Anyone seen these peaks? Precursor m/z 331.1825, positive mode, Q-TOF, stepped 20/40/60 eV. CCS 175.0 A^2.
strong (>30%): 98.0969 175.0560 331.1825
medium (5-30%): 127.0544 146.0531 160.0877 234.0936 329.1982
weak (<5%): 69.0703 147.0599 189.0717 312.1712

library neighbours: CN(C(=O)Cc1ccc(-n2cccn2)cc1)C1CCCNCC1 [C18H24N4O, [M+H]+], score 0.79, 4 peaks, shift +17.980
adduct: [M+H]+
formula: C19H23FN2O2
precursor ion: C19H24FN2O2+
smiles: CC1(NC(=O)CCc2ccc(-c3ccccc3F)o2)CCNCC1
